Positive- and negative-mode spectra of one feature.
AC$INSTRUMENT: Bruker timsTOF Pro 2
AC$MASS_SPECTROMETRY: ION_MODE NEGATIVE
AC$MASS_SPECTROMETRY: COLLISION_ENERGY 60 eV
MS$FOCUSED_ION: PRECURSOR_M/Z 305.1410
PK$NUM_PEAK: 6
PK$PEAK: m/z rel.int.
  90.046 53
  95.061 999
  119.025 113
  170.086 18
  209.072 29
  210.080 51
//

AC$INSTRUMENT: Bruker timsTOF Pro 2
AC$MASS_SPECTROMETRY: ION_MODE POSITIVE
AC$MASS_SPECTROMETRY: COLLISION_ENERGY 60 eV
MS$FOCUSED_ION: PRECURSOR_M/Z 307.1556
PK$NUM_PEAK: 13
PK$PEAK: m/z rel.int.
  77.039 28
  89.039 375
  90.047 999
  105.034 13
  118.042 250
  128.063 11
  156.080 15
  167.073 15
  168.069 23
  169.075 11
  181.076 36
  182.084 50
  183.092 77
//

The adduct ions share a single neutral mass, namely 306.1483 from 305.1410 as [M-H]-; 306.1483 from 307.1556 as [M+H]+.
Formula	C18H18N4O
Fragments	from the [M-H]- precursor, 210.080 C13H10N2O-; 119.025 C6H3N2O-; 95.061 C5H7N2-; 90.046 C7H6-
Smiles	Cc1cc(C)n(Cc2ccc(C(=O)Nc3cccnc3)cc2)n1
